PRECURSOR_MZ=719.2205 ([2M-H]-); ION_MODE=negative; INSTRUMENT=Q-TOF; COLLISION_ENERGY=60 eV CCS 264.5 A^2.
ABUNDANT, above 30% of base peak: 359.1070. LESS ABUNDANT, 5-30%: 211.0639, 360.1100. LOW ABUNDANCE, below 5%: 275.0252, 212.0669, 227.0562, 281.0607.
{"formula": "C18H20N2O4S"}
